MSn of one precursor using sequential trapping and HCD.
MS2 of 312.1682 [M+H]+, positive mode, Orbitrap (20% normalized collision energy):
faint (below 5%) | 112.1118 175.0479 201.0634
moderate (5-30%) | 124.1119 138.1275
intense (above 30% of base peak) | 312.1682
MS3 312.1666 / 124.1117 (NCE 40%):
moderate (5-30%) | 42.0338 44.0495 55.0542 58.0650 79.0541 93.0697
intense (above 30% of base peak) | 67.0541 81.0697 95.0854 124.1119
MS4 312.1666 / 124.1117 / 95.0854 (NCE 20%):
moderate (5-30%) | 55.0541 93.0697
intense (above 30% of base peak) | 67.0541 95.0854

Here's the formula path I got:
C16H21F3N3+, minus C8H7F3N2 gives C8H14N+, minus CH3N gives C7H11+
1. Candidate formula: C16H20F3N3
2. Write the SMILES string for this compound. C1C2CCCC2CN1C1CN(c2ccnc(C(F)(F)F)c2)C1
